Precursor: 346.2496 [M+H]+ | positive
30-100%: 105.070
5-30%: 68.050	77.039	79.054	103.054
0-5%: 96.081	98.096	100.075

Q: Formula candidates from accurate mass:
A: C20H31N3O2 (+2.0 ppm), C15H29F2N7 (-8.5 ppm), C16H27N9 (+9.8 ppm); 15 CHNOPSFCl formulas within 10 ppm
Q: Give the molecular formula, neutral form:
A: C20H31N3O2
Q: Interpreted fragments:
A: 105.070 C8H9+, 103.054 C8H7+, 98.096 C6H12N+, 79.054 C6H7+, 77.039 C6H5+, 68.050 C4H6N+
Q: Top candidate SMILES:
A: COC1CNC(C(=O)NCC2CCN(Cc3ccc(C)cc3)CC2)C1
Q: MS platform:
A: Bruker timsTOF Pro 2
Q: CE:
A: 60 eV
Q: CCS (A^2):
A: 188.0
